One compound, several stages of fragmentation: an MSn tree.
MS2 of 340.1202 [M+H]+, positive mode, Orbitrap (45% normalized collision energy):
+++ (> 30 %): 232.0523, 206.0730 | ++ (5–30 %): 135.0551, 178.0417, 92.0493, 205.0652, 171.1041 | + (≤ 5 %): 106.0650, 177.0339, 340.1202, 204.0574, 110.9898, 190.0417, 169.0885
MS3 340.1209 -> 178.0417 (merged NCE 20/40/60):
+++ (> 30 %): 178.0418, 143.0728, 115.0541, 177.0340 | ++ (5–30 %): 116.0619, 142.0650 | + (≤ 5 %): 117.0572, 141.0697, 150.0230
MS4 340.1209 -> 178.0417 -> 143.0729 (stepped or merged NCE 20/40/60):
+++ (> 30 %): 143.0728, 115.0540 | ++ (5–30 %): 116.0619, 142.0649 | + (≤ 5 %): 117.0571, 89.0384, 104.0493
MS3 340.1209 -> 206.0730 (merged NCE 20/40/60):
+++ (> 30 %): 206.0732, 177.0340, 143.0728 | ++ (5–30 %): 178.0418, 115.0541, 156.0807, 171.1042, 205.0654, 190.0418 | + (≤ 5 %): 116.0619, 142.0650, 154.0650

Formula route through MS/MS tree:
C19H19ClN3O+ -(C9H10N2O)-> C10H9ClN+ -(Cl)-> C10H9N+
C19H19ClN3O+ -(C7H6N2O)-> C12H13ClN+
Formula: C19H18ClN3O
Smiles: CCn1cc(-c2ccc(Cl)cc2)cc1C(=O)NCc1cccnc1
Name: 4-(4-CHLOROPHENYL)-1-ETHYL-N-[(PYRIDIN-3-YL)METHYL]-1H-PYRROLE-2-CARBOXAMIDE
